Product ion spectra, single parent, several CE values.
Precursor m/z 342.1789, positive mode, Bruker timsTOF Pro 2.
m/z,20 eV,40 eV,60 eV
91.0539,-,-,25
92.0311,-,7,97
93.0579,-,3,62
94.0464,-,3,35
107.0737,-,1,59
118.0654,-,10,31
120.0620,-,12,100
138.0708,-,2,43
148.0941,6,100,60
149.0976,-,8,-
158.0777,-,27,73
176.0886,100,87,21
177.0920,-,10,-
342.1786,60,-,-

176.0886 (C8H12F2NO+) rules the low-energy spectrum, and 120.0620 (C5H8F2N+) rules the high-energy one.
adduct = [M+H]+
formula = C17H22F3N3O
smiles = O=C(Nc1ccc(F)cc1NC1CC1)C1CCN(CC(F)F)CC1
name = N-[2-(cyclopropylamino)-4-fluorophenyl]-1-(2,2-difluoroethyl)piperidine-4-carboxamide
